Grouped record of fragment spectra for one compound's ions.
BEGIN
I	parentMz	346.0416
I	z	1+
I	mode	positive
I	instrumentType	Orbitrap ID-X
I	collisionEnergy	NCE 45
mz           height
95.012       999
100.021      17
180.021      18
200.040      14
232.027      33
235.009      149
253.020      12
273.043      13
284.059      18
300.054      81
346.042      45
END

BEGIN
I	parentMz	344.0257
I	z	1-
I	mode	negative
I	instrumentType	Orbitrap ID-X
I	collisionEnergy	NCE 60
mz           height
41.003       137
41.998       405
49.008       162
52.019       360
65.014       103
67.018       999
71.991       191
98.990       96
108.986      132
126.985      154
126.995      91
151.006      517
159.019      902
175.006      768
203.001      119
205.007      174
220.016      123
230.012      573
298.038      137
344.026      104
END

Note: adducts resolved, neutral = 345.0343 from 346.0416 as [M+H]+; 345.0330 from 344.0257 as [M-H]-.
Candidate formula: C16H12ClN3O2S
What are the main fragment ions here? from the [M-H]- precursor, 230.012 C11H5ClN3O-, 175.006 C9H4ClN2-, 159.019 C8H3N2O2-, 67.018 C4H3O-, 41.998 CNO-
Which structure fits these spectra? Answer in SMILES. C1SCc2c1nn(-c1cccc(Cl)c1)c2NC(=O)c1ccco1
